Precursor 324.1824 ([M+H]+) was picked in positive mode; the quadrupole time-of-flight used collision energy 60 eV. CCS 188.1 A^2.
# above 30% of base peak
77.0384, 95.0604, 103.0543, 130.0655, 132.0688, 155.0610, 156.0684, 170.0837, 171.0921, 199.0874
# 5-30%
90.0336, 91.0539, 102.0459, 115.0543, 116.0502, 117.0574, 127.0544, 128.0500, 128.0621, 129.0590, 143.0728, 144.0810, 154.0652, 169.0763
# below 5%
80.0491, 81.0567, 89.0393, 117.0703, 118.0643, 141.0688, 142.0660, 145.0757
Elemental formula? C18H21N5O. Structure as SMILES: Cc1cc(C)n(-c2ccc(C(=O)N(C)Cc3nccn3C)cc2)n1.
